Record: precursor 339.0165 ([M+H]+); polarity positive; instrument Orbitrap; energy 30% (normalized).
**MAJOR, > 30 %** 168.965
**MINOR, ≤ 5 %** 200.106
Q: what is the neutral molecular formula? C14H15BrN2OS. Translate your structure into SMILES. CCc1c(C)[nH]c(SCc2ccc(Br)cc2)nc1=O.
